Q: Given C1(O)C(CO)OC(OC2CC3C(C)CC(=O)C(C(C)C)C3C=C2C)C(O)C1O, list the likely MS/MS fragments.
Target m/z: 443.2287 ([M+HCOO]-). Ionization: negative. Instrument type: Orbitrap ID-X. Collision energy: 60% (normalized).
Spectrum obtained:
44.9978 100 = CHO2-, 59.0135 6 = C2H3O2-, 71.0135 4 = C3H3O2-, 85.0292 3 = C4H5O2-, 101.0240 2 = C4H5O3-
